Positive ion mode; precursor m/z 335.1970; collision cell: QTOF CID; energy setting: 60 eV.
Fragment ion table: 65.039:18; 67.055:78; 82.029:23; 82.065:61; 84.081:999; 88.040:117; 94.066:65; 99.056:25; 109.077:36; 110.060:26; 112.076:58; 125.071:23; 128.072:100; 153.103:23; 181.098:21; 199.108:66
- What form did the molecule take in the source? [M+H]+
- Major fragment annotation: 199.108 C9H15N2O3+, 128.072 C6H10NO2+, 112.076 C6H10NO+, 94.066 C6H8N+, 88.040 C3H6NO2+, 84.081 C5H10N+, 82.065 C5H8N+, 67.055 C5H7+
- Deduce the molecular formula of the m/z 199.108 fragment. C9H15N2O3+
- Loss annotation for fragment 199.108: C9H12O
- MolecularFormula: C18H26N2O4
- Degree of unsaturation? 7
- Structure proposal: CC(C)c1ccccc1OCCNC(=O)N1CCCC(C(=O)O)C1
- Compound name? (3R)-1-({2-[2-(propan-2-yl)phenoxy]ethyl}carbamoyl)piperidine-3-carboxylic acid
